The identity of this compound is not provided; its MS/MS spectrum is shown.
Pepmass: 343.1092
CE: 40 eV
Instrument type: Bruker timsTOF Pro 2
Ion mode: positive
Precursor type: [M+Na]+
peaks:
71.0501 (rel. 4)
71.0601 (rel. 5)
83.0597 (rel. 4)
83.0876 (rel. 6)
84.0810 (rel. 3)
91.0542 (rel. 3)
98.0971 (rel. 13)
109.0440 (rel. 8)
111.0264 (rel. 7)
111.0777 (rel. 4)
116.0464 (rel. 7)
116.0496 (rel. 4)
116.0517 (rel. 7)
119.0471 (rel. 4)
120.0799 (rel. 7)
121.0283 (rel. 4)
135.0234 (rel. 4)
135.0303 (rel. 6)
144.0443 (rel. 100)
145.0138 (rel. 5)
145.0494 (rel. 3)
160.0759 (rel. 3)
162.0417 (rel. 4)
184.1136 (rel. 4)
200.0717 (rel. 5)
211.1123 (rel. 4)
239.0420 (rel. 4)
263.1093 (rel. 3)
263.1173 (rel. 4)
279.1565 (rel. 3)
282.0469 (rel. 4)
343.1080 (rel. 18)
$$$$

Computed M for [M+Na]+: 343.1092 - 22.9892 = 320.1200
Elemental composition C16H20N2O3S (+1.6 ppm, RDBE 8), picked from 55 formulas within 10 ppm.
Reading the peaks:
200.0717 C7H15NNaO2S+, loss of C9H5NO
144.0443 C9H6NO+, loss of C7H14NNaO2S
119.0471 C6H8NaO+, loss of C10H12N2O2S
116.0517 C5H10NS+, loss of C11H10NNaO3
116.0464 C6H7NNa+, loss of C10H13NO3S
111.0264 C6H7S+, loss of C10H13N2NaO3
98.0971 C6H12N+, loss of C10H8NNaO3S
Cleavage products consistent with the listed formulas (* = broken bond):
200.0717 *N(C)C1CCCC1S(C)(=O)=O
144.0443 *C(=O)c1cccc2cc[nH]c12
98.0971 *C1CCCC1N(*)C
Structure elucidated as C1(N(C)C(=O)c2cccc3cc[nH]c23)CCCC1S(C)(=O)=O; its formula is C16H20N2O3S.
